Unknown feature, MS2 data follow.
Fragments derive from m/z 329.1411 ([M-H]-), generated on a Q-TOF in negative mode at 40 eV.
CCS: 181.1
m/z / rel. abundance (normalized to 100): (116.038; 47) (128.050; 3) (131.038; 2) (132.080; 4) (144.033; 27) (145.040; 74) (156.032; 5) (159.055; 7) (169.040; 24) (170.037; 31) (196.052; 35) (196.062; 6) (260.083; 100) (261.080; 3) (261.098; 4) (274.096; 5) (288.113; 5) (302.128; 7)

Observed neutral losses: CHN (hydrogen cyanide) to 302.128. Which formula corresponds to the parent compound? C20H18N4O. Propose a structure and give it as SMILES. n1(CC#N)c(CN2CCCc3ccccc32)nc2ccccc2c1=O. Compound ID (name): 2-{4-oxo-2-[(1,2,3,4-tetrahydroquinolin-1-yl)methyl]-3,4-dihydroquinazolin-3-yl}acetonitrile.
